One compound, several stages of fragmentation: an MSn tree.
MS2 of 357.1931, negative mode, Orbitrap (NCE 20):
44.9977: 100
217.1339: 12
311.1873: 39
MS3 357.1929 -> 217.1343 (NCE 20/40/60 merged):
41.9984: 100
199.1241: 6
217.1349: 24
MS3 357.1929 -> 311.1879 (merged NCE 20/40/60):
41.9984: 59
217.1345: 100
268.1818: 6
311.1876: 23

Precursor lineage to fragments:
C19H25N4O3- -(C6H8N2O2)-> C13H17N2O-
C19H25N4O3- -(CH2O2)-> C18H23N4O-
adduct	[M+HCOO]-
formula	C18H24N4O
smiles	c1cccc(C2CCC(NC(=O)NCc3cn[nH]c3C)CC2)c1
